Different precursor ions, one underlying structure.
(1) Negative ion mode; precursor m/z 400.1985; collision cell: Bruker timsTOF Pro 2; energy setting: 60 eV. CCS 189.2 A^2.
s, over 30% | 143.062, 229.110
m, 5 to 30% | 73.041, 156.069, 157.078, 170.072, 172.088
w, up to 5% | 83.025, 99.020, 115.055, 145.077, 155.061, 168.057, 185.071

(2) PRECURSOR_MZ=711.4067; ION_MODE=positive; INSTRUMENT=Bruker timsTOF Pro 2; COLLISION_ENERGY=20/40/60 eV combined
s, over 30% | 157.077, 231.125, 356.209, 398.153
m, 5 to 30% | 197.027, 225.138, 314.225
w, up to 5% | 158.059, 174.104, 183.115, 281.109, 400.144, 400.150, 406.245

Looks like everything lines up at 355.2003 from 400.1985 as [M+HCOO]-; 355.1997 from 711.4067 as [2M+H]+ neutral.
From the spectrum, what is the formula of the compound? C19H25N5O2. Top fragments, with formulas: from the [M+HCOO]- precursor, 229.110 C12H13N4O-; 172.088 C10H10N3-; 170.072 C10H8N3-; 143.062 C9H7N2-; 73.041 C2H5N2O-. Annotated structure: O=C(CNC(=O)NC1CCCCC1)NCc1ccc(-c2ccn[nH]2)cc1. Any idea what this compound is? 2-[(cyclohexylcarbamoyl)amino]-N-{[4-(1H-pyrazol-5-yl)phenyl]methyl}acetamide.
